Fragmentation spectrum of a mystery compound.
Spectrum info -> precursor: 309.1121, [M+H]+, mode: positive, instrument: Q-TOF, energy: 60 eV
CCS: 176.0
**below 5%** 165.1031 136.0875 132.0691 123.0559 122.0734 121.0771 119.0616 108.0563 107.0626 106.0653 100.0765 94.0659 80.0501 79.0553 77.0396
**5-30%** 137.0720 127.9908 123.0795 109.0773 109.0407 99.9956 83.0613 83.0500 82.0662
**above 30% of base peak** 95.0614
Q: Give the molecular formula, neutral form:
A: C14H17ClN4O2
Q: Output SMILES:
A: Cn1cc(C2OCCCC2NC(=O)c2cc(Cl)c[nH]2)cn1
